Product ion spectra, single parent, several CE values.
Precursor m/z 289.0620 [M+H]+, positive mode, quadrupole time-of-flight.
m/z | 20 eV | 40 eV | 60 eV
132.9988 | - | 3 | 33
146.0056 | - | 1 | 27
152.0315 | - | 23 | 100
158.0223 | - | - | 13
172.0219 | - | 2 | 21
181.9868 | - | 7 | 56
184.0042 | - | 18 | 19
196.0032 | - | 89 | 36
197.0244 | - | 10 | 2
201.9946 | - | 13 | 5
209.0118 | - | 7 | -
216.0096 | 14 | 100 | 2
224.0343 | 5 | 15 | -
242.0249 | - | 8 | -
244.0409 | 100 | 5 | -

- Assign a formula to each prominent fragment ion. 244.0409 C11H9F3NS+, 224.0343 C11H8F2NS+, 216.0096 C9H5F3NS+, 201.9946 C8H3F3NS+, 196.0032 C9H4F2NS+, 172.0219 C10H6NS+
- Best-fit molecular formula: C12H11F3N2OS
- What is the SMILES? CCC(Sc1ccc(C#N)c(C(F)(F)F)c1)C(N)=O
